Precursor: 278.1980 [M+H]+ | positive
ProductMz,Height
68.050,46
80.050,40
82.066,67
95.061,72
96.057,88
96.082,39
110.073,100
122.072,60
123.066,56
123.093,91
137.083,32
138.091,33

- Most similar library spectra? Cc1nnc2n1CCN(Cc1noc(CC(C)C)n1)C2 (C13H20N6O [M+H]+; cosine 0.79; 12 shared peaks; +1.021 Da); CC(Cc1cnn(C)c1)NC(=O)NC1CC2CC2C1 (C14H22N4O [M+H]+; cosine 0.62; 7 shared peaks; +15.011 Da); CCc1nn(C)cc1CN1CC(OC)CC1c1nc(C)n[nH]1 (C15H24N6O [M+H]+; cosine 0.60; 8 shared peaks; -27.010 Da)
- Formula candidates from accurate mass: C14H23N5O (+1.7 ppm), C11H24FN5O2 (-2.5 ppm), C12H28N3O2P (-4.3 ppm), C13H27NO5 (+6.5 ppm); 6 CHNOPSFCl formulas within 10 ppm
- From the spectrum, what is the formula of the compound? C14H23N5O
- Fragment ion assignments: 123.093 C7H11N2+; 110.073 C5H8N3+; 96.057 C4H6N3+
- Predicted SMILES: Cc1nnc2n1CCN(CCC(=O)NC1CCCC1)C2
- MS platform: Bruker timsTOF Pro 2
- CE: 60 eV
- Collision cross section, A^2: 168.8
